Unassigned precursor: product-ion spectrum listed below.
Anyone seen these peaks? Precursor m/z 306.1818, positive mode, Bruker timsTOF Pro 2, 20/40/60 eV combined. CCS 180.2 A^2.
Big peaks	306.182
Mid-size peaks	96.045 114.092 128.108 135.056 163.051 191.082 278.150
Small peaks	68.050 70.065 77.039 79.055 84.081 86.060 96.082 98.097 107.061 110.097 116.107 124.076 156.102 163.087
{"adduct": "[M+H]+", "neutral_losses": "C2H4 (ethylene) to 278.150", "formula": "C16H23N3O3", "smiles": "CC1CN(C(=O)Cn2cnc(C3CCC3)cc2=O)CC(C)O1"}
